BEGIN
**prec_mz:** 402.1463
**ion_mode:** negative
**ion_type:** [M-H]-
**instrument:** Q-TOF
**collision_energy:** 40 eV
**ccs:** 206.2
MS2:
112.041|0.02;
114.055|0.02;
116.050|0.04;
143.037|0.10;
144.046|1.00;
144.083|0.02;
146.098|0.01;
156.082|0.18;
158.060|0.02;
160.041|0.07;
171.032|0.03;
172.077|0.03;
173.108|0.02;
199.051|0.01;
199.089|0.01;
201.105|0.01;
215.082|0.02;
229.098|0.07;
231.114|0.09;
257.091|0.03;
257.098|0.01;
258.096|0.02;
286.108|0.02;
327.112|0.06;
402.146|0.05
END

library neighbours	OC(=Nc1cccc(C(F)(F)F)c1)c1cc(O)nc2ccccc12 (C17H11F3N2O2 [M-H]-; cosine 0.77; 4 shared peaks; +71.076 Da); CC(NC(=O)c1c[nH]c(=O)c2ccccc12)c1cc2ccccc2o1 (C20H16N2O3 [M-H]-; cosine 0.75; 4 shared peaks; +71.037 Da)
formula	C23H21N3O4
fragments	231.114 C13H15N2O2-, 156.082 C11H10N-, 144.046 C9H6NO-
smiles	O=C1COCC(CC2CN(C(=O)c3c[nH]c(=O)c4ccccc34)c3ccccc32)N1
